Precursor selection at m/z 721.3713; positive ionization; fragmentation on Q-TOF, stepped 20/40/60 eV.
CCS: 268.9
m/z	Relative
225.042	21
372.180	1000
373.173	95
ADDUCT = [2M+Na]+
FORMULA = C20H23N5O
FRAGMENTS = 372.180 C20H23N5NaO+
GROUPS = amide; aniline nitrogen; nitrile; benzene ring; pyridine
SMILES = CN(C)c1ncccc1C(=O)N1CCCN(c2ccccc2C#N)CC1
NAME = 2-{4-[2-(dimethylamino)pyridine-3-carbonyl]-1,4-diazepan-1-yl}benzonitrile
